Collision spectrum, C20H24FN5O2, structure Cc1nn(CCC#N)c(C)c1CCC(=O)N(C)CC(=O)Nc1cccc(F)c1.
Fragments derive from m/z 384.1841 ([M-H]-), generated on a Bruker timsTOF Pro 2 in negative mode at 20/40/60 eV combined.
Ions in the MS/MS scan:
(110.042 57)[C6H5FN-]  (112.041 2)[C5H6NO2-]  (181.078 100)[C9H10FN2O-]  (331.158 73)[C17H20FN4O2-]  (384.185 5)[C20H23FN5O2-]
